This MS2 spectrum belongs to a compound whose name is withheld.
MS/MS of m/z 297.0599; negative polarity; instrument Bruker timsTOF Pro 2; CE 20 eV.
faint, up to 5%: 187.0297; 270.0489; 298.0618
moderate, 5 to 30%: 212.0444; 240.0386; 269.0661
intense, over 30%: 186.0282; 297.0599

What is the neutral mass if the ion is [M-H]-? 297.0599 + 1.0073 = 298.0672 Da.
Taking C12H9F3N4O2 from the 54 candidates at 10 ppm (-2.0 ppm error, RDBE 9).
Identify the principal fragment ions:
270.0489 C11H7F3N3O2-, loss of hydrogen cyanide (CHN)
269.0661 C11H8F3N4O-, loss of carbon monoxide (CO)
240.0386 C10H5F3N3O-, loss of C2H3NO
212.0444 C9H5F3N3-, loss of C3H3NO2
186.0282 C7H3F3N3-, loss of C5H5NO2
Which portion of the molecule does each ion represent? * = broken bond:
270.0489 *c1ccc(C(F)(F)F)nc1NC1CC(=O)N(C)C1=O
212.0444 *CC(*)Nc1nc(C(F)(F)F)ccc1C#N
186.0282 *Nc1nc(C(F)(F)F)ccc1C#N
Record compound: 2-[(1-methyl-2,5-dioxopyrrolidin-3-yl)amino]-6-(trifluoromethyl)pyridine-3-carbonitrile [C12H9F3N4O2] CN1C(=O)CC(Nc2nc(C(F)(F)F)ccc2C#N)C1=O
